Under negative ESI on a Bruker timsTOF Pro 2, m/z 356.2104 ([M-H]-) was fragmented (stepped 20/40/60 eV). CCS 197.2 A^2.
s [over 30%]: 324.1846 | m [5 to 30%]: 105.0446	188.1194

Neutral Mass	357.2165
Formula	C19H27N5O2
Smiles	CCCN(CC)c1ccc(C(=O)N2CC(OC)CC2c2ncc[nH]2)cn1
Name	N-ethyl-5-[(4R)-2-(1H-imidazol-2-yl)-4-methoxypyrrolidine-1-carbonyl]-N-propylpyridin-2-amine
